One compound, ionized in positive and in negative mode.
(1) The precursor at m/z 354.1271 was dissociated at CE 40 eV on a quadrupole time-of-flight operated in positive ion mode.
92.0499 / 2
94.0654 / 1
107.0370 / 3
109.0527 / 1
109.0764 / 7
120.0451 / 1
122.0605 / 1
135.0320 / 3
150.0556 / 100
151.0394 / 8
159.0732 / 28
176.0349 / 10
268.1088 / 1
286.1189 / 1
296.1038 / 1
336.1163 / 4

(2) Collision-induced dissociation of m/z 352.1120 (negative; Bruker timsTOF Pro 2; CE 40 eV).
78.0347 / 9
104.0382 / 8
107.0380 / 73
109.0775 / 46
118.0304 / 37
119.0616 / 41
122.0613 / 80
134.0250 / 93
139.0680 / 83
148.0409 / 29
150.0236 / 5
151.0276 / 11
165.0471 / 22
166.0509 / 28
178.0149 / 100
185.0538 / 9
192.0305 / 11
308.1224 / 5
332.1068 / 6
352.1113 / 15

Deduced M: 353.1198 from 354.1271 as [M+H]+, 353.1193 from 352.1120 as [M-H]-.
1. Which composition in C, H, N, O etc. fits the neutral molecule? C16H17F2N3O4
2. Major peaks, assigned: from the [M+H]+ precursor, 336.1163 C16H16F2N3O3+; 159.0732 C7H9F2N2+; 151.0394 C8H7O3+; 109.0764 C6H9N2+
3. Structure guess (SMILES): COc1cc(NC(=O)Cc2c(C)nn(C(F)F)c2C)ccc1C(=O)O
